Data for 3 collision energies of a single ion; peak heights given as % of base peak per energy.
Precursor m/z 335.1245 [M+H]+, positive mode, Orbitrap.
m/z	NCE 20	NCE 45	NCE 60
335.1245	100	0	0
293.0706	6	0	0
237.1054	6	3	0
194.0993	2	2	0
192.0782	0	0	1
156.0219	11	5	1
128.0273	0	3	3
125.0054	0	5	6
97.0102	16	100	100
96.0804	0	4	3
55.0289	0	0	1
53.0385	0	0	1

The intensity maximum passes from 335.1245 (C17H23N2OS2+) at low energy to 97.0102 (C5H5S+) at high energy.
Dominant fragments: 97.0102 C5H5S+. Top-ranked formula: C17H22N2OS2. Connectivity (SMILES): Cc1csc(C(=O)NCC2CCN(Cc3ccsc3)CC2)c1.
